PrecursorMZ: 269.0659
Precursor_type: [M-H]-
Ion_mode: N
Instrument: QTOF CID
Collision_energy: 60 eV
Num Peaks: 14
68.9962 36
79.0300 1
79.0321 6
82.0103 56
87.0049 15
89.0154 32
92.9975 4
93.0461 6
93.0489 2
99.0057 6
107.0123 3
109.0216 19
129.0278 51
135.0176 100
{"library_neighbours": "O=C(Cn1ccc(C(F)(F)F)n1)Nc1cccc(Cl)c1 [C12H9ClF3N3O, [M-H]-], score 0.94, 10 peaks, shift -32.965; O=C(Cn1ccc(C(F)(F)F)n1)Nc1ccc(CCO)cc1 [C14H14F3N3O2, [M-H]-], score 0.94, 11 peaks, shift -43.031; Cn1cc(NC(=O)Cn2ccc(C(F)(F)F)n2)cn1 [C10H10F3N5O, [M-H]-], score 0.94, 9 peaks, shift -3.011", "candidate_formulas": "C7H15ClN4O5 (+0.3 ppm), C11H9F3N4O (+1.2 ppm), C8H10F4N4O2 (-3.0 ppm), C9H14N6S2 (+3.9 ppm); 30 CHNOPSFCl formulas within 10 ppm", "formula": "C11H9F3N4O", "precursor_ion": "C11H8F3N4O-", "fragments": "135.0176 C4H2F3N2-; 93.0461 C5H5N2-; 68.9962 CF3-", "groups": "amide; pyridine; pyrazole; trifluoromethyl", "smiles": "O=C(Cn1ccc(C(F)(F)F)n1)Nc1cccnc1"}
